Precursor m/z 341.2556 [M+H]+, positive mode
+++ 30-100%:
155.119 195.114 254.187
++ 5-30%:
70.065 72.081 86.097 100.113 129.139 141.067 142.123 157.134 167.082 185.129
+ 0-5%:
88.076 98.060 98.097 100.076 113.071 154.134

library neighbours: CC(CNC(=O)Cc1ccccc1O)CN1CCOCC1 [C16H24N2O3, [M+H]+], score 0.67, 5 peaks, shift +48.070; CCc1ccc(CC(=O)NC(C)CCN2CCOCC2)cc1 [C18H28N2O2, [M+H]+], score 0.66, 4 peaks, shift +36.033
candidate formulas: C17H32N4O3 (+2.6 ppm), C15H34F2N4S (+3.2 ppm), C17H32F4N2 (-5.4 ppm), C17H35ClF2N2 (+7.8 ppm), C22H32N2O (-9.2 ppm); 13 CHNOPSFCl formulas within 10 ppm
formula: C17H32N4O3
precursor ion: C17H33N4O3+
neutral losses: C4H9NO (morpholine) to 254.187
smiles: C(C)(NC(=O)N1CCCN(CCC)C(=O)C1)C(C)N1CCOCC1
instrument: Bruker timsTOF Pro 2
collision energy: 40 eV
ccs: 180.4
